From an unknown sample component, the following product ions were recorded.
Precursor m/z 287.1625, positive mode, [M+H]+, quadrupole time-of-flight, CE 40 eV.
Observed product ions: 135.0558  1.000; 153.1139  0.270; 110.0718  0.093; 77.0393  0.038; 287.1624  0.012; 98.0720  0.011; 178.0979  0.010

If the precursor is [M+H]+, then M = 287.1625 - 1.0073 = 286.1552 Da.
Accurate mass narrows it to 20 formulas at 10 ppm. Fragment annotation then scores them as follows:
C11H19FN6O2 -0.4 ppm, 100%
C12H23N4O2P -2.2 ppm, 100%
C14H18N6O +3.5 ppm, 100%
C11H22N6OS -8.2 ppm, 100%
Coverage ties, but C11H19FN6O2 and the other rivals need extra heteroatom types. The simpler C14H18N6O is right (+3.5 ppm; RDBE 9).
Peak-by-peak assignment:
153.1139 C7H13N4+, loss of C7H6N2O
135.0558 C7H7N2O+, loss of C7H12N4
110.0718 C5H8N3+, loss of C9H11N3O
Substructures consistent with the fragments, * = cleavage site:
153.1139 *N1CCn2c(CC)nnc2C1
135.0558 *C(=O)c1n[nH]c2c1CCC2
Compound: c12c(C(=O)N3CCn4c(CC)nnc4C3)n[nH]c1CCC2; Formula: C14H18N6O
